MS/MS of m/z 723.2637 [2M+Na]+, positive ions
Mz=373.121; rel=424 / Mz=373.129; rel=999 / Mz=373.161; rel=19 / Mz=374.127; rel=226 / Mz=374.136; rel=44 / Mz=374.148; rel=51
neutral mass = 350.1379
formula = C19H18N4O3
instrument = Bruker timsTOF Pro 2
collision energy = 20/40 eV combined
